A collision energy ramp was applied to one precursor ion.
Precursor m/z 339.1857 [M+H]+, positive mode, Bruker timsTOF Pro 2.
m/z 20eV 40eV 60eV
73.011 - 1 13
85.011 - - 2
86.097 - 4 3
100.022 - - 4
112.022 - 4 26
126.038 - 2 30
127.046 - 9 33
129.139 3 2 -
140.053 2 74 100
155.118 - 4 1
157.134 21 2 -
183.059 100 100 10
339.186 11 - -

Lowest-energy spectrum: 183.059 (C8H11N2OS+) on top. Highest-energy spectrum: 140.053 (C7H10NS+) on top.
FORMULA: C16H26N4O2S
NAME: N-[2-(5-methyl-1,3-thiazol-2-yl)propyl]-3-oxo-4-propyl-1,4-diazepane-1-carboxamide
SMILES: C(CC)N1CCCN(C(=O)NCC(C)c2ncc(C)s2)CC1=O
